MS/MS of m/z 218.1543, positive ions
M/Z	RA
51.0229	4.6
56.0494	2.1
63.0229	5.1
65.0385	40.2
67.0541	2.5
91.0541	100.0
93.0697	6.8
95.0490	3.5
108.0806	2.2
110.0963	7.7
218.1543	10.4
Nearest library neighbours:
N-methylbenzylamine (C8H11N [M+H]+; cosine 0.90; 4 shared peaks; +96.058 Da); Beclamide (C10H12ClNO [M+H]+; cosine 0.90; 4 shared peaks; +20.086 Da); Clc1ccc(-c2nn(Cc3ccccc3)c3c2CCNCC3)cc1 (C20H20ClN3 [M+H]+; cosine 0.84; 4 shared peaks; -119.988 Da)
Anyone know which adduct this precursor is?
[M+H]+
Formula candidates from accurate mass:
C14H19NO (+1.7 ppm), C11H20FNO2 (-3.6 ppm)
From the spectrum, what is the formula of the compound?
C14H19NO
Calculated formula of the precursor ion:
C14H20NO+
List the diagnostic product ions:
91.0541 = benzyl/tropylium
Give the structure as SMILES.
NC1C2CCCC2C1OCc1ccccc1
Instrument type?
Orbitrap ID-X, MSn scans merged into one pseudo-MS2
Which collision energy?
stepped or merged NCE 20/30/40/60
